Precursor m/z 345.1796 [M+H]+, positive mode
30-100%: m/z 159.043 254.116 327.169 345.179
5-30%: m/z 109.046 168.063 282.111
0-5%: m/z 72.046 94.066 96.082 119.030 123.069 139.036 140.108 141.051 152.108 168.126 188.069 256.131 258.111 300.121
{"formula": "C17H23F3N2O2", "fragments": "327.169 C17H22F3N2O+; 282.111 C15H15F3NO+; 188.069 C9H9F3N+; 159.043 C8H6F3+", "smiles": "CN(C)C(=O)CC1(O)CCCN(Cc2ccccc2C(F)(F)F)C1", "instrument": "Bruker timsTOF Pro 2", "collision_energy": "20/40/60 eV combined", "ccs": "173.3"}
